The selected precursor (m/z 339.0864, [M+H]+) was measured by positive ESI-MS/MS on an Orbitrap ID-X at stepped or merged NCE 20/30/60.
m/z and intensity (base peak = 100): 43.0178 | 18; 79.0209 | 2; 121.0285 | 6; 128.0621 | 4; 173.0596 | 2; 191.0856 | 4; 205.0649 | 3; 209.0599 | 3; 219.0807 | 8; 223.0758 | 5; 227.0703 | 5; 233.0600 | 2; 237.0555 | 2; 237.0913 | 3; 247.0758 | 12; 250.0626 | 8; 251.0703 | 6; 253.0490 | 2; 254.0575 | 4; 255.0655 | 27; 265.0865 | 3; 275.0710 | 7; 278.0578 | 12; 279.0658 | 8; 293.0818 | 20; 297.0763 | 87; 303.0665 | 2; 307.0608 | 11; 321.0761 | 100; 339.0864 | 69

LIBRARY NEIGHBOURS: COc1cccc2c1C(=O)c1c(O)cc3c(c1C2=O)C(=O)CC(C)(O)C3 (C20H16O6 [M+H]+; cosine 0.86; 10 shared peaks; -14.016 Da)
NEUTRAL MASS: 338.0790
CANDIDATE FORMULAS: C19H14O6 (+0.3 ppm), C20H18OS2 (-2.3 ppm), C12H11FN6O5 (+4.8 ppm); 55 CHNOPSFCl formulas within 5 ppm
FORMULA: C19H14O6
FRAGMENTS: 321.0761 C19H13O5+, 307.0608 C18H11O5+, 297.0763 C17H13O5+, 293.0818 C18H13O4+, 278.0578 C17H10O4+, 255.0655 C15H11O4+, 247.0758 C17H11O2+, 43.0178 C2H3O+
CLASS: Angucyclines
NP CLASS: Polyketides / Polycyclic aromatic polyketides
NAME: Rabelomycin
SMILES: CC1(O)CC(=O)c2c(cc(O)c3c2C(=O)c2cccc(O)c2C3=O)C1
MAIN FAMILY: Streptomycetaceae
